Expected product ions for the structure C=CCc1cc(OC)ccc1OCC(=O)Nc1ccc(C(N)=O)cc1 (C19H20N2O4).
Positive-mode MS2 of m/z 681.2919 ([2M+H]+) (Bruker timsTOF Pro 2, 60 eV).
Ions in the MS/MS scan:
324.124 <12%> <C19H18NO4+>
178.075 <8%> <C9H10N2O2+>
177.092 <39%> <C11H13O2+>
177.066 <50%> <C9H9N2O2+>
163.076 <100%> <C10H11O2+>
160.038 <11%>
149.096 <8%> <C10H13O+>
137.072 <10%> <C7H9N2O+>
135.082 <59%> <C9H11O+>
121.065 <10%> <C8H9O+>
120.045 <21%> <C7H6NO+>
